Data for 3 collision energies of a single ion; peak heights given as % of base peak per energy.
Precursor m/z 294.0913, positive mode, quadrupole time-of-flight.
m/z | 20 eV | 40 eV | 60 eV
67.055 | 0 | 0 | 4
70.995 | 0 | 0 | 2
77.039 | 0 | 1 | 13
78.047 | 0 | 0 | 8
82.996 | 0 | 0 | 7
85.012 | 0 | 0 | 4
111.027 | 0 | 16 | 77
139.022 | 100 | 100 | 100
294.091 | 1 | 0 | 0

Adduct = [M+H]+
Fragments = 139.022 C7H7OS+; 111.027 C6H7S+
Formula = C13H15N3O3S
Smiles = Cc1scc(C(=O)N2CCOCC2c2ncon2)c1C
